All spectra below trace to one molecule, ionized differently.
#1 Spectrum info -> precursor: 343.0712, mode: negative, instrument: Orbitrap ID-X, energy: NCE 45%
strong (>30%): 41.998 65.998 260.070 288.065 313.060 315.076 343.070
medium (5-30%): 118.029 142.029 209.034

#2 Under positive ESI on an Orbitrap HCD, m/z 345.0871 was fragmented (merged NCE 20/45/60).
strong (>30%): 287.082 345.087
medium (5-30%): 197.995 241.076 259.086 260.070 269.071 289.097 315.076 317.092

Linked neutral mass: 344.0785 from 343.0712 as [M-H]-; 344.0798 from 345.0871 as [M+H]+
Chemical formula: C20H12N2O4
Which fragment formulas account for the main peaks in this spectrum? from the [M+H]+ precursor, 317.092 C19H13N2O3+, 315.076 C19H11N2O3+, 287.082 C18H11N2O2+, 269.071 C18H9N2O+, 259.086 C17H11N2O+
Which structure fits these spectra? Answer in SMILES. N#Cc1c(-c2ccc3c(c2)OCO3)c2c([nH]c1=O)-c1ccccc1OC2
